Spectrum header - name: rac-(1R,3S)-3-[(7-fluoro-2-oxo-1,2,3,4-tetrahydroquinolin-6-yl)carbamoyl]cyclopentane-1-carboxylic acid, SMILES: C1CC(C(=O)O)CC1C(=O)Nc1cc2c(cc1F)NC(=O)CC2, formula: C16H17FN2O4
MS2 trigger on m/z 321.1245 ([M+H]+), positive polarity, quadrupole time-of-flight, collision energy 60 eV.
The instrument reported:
151.0672 100 "C8H8FN2+"; 179.0621 52 "C9H8FN2O+"; 124.0563 5 "C7H7FN+"; 191.0617 4 "C10H8FN2O+"; 133.0757 4 "C8H9N2+"; 67.0541 3 "C5H7+"; 161.0711 3 "C9H9N2O+"; 131.0609 3 "C8H7N2+"
CCS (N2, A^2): 179.2
